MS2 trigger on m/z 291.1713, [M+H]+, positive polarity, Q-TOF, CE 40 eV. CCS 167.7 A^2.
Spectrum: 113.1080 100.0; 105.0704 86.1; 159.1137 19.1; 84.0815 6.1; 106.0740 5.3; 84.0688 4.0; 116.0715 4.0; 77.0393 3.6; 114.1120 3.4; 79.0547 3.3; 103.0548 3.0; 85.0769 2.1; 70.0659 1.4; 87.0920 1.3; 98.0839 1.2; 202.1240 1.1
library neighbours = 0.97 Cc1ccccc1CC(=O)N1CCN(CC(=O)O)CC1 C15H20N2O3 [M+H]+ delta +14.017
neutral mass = 290.1630
candidate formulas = C16H22N2O3 (+3.4 ppm), C16H22F4 (-6.0 ppm), C10H23N6O2P (+6.9 ppm), C11H22F4N2O2 (+7.9 ppm), C13H23F5O (-9.9 ppm); 16 CHNOPSFCl formulas within 10 ppm
formula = C16H22N2O3
precursor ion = C16H23N2O3+
diagnostic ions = 77.0393 = phenyl
rdbe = 7
smiles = Cc1ccc(CC(=O)N2CCN(C(C)C(=O)O)CC2)cc1
